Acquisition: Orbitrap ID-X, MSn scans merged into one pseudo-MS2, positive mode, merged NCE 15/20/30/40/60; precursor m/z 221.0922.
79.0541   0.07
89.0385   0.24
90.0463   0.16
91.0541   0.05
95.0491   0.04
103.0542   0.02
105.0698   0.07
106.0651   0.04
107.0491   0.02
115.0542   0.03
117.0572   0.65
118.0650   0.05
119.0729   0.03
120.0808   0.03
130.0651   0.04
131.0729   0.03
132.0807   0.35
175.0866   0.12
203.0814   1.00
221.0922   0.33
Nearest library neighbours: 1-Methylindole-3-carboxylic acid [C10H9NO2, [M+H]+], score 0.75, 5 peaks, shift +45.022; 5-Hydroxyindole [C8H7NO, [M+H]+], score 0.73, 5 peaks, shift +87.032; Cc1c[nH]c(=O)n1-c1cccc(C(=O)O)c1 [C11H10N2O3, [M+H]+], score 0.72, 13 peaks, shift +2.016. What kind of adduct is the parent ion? [M+H]+. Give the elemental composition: C11H12N2O3. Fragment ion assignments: 203.0814 C11H11N2O2+, 132.0807 C9H10N+, 117.0572 C8H7N+, 90.0463 C7H6+, 89.0385 C7H5+. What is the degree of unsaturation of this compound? 7. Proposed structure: N1(c2cccc(C(=O)O)c2C)CCNC1=O.
